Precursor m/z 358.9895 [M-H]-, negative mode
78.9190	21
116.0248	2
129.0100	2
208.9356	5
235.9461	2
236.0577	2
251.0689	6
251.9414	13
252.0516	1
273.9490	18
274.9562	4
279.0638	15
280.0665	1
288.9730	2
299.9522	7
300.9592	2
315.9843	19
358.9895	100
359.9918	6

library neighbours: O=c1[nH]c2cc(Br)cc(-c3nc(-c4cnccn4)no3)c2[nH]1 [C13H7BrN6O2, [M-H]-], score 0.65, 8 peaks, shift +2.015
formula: C13H9BrN6O2
fragments: 279.0638 C13H7N6O2-; 251.0689 C12H7N6O-; 208.9356 C7H2BrN2O-; 78.9190 Br-
diagnostic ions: 78.9190 = bromide
rdbe: 12
smiles: Cn1cc(-c2noc(-c3cc(Br)cc4[nH]c(=O)[nH]c34)n2)cn1
instrument: Bruker timsTOF Pro 2
collision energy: 20/40/60 eV combined
ccs: 176.2
